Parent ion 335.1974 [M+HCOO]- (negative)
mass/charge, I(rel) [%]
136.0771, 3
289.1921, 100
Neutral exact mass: 290.1994
Predicted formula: C17H26N2O2
Formula, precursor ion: C18H27N2O4-
What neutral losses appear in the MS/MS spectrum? CH2O2 (formic acid from the adduct) to 289.1921
Structural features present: amide; phenol; secondary amine; benzene ring; piperidine
Structure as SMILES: CCc1ccc(O)c(NC(=O)CC(C)C2CCCNC2)c1
Which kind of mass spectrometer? Orbitrap ID-X
Energy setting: NCE 15%
